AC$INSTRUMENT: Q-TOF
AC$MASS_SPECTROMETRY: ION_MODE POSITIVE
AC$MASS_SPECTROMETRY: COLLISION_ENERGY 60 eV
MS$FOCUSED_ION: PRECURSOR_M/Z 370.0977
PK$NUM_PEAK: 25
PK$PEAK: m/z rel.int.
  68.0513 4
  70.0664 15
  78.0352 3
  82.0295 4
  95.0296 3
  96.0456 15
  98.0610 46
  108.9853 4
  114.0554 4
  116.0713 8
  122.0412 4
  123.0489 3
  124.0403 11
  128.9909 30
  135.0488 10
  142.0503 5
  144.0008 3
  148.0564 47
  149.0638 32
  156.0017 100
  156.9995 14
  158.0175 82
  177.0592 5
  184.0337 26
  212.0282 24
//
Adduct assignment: [M+H]+. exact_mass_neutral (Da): 369.0892. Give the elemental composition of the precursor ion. C16H18ClFN3O4+. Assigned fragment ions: 158.0175 C7H6ClFN+, 156.0017 C7H4ClFN+, 149.0638 C9H8FN+, 148.0564 C9H7FN+, 98.0610 C5H8NO+. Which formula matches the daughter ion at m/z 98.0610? C5H8NO+. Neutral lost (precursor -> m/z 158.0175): C9H12N2O4. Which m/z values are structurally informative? 70.0664 = pyrrolinium (proline/pyrrolidine immonium). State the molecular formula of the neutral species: C16H17ClFN3O4. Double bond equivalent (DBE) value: 9. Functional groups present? carboxylic acid, lactam, urea, benzene ring, pyrrolidine, aryl fluoride, aryl chloride. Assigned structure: OC(=O)C1CCN(C(=O)NC2CCN(c3ccc(F)c(Cl)c3)C2=O)C1.
